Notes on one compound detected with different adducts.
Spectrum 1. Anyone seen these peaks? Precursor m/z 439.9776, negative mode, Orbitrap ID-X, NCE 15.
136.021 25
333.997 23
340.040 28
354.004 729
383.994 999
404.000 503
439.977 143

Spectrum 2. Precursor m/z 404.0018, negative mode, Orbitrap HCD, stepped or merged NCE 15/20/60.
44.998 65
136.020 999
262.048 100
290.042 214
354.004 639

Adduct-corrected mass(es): 405.0082 from 439.9776 as [M+Cl]-, 405.0091 from 404.0018 as [M-H]-.
formula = C16H8F5NO4S
fragments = from the [M-H]- precursor, 290.042 C15H7F3NO2-; 262.048 C14H7F3NO-; 136.020 C7H3FNO-
class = Organic oxygen compounds > Organooxygen compounds > Ethers
name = HIF-2alpha-IN-1
smiles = N#Cc1cc(F)cc(Oc2ccc3c(c2C(F)F)C(O)C(F)(F)S3(=O)=O)c1
